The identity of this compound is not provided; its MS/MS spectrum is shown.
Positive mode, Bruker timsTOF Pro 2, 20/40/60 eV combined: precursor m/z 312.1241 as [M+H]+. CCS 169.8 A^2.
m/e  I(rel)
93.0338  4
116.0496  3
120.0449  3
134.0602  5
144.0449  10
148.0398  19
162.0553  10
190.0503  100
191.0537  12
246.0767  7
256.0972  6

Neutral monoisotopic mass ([M+H]+): 312.1241 - 1.0073 = 311.1168 Da
At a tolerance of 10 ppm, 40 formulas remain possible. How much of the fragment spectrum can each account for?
C15H18FNO5 -0.2 ppm, 86%
C18H17NO4 +3.4 ppm, 93%
C12H18N5O3P +6.7 ppm, 90%
C15H21NO4S -7.4 ppm, 86%
C11H14FN7O3 +8.4 ppm, 90%
Fragment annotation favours C18H17NO4, with a +3.4 ppm error and RDBE of 11.
Fragment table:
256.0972 C15H14NO3+, loss of C3H4O
246.0767 C13H12NO4+, loss of C5H6
190.0503 C10H8NO3+, loss of C8H10O
162.0553 C9H8NO2+, loss of C9H10O2
148.0398 C8H6NO2+, loss of C10H12O2
144.0449 C9H6NO+, loss of C9H12O3
134.0602 C8H8NO+, loss of C10H10O3
Cleaved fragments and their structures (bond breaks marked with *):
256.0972 *Oc1cccc(N2C(=O)C3C4C=CC(C4)C3C2=O)c1
246.0767 *C1C(=O)N(c2cccc(OC(=O)CC)c2)C(=O)C1*
162.0553 *N1C(=O)C2C3C=CC(C3)C2C1=O
Here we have 3-{3,5-dioxo-4-azatricyclo[5.2.1.0,2,6]dec-8-en-4-yl}phenyl propanoate, C18H17NO4, whose SMILES is CCC(=O)Oc1cccc(N2C(=O)C3C4C=CC(C4)C3C2=O)c1.
